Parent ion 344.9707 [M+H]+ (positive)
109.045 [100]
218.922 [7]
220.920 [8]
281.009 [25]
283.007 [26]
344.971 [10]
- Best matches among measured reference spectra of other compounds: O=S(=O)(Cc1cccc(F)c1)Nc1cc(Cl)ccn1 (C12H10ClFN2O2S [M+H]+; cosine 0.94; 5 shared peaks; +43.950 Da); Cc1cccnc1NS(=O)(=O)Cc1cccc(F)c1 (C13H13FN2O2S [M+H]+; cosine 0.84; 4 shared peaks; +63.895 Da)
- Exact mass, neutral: 343.9630
- Elemental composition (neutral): C12H10BrFN2O2S
- Main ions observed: 218.922 C5H4BrN2OS+, 109.045 C7H6F+
- What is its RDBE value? 8
- Structure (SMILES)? O=S(=O)(Cc1cccc(F)c1)Nc1ncccc1Br
- Substance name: N-(3-bromopyridin-2-yl)-1-(3-fluorophenyl)methanesulfonamide
- Instrument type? Bruker timsTOF Pro 2
- CE: 20 eV
- Collision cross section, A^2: 155.9
